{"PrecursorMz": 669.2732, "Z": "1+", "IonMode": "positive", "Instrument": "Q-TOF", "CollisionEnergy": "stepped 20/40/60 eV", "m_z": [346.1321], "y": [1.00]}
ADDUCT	[2M+Na]+
FORMULA	C14H21N5O2S
